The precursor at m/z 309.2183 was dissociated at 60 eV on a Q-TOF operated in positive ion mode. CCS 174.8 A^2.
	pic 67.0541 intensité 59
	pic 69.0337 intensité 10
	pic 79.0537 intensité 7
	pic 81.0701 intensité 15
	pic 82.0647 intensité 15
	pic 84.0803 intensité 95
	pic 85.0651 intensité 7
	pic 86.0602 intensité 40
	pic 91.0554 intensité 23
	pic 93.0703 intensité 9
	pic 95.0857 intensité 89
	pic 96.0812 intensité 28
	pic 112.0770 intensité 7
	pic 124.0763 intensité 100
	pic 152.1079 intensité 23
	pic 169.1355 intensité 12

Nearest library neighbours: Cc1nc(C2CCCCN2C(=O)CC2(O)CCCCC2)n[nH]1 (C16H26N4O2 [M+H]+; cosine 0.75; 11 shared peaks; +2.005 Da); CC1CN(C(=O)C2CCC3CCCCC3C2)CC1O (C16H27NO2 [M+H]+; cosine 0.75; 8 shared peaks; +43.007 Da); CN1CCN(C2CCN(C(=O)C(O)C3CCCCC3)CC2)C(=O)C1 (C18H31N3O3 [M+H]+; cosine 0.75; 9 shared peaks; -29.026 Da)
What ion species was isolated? [M+H]+
Which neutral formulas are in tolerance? C17H28N2O3 (+3.3 ppm), C15H25FN6 (-4.7 ppm), C11H29N6O2P (+6.7 ppm), C10H25FN8O2 (+8.3 ppm), C12H26F2N6O (-8.4 ppm); 15 CHNOPSFCl formulas within 10 ppm
Empirical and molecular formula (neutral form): C17H28N2O3
Top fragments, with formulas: 124.0763 C7H10NO+, 95.0857 C7H11+, 86.0602 C4H8NO+, 84.0803 C5H10N+, 67.0541 C5H7+
Rings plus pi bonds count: 5
Q: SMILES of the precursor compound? C1CCCC(C(O)C(=O)N2CCC(N3CCCC3=O)CC2)C1
